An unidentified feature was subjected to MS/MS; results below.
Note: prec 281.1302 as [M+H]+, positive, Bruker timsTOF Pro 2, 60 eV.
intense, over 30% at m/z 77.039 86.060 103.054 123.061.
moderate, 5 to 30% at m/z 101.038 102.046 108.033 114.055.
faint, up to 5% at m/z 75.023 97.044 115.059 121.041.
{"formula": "C14H17FN2O3", "smiles": "Cc1ccc(CNC(=O)CN2CCOCC2=O)cc1F"}
